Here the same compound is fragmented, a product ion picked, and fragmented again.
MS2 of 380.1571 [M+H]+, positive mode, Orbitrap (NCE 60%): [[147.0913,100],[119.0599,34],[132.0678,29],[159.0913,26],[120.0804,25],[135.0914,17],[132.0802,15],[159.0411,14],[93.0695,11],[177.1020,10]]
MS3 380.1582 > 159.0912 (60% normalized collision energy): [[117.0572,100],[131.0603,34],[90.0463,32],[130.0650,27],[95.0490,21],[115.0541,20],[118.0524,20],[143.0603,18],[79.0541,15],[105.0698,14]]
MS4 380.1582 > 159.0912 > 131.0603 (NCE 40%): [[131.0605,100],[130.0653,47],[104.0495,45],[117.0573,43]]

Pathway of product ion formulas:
C19H21F3N3O2+ -(C9H10F3NO2)-> C10H11N2+ -(C2H4)-> C8H7N2+
Formula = C19H20F3N3O2
Smiles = O=C(Cc1ccc(C(F)(F)F)cc1)N1CCc2[nH]cnc2C12CCOCC2
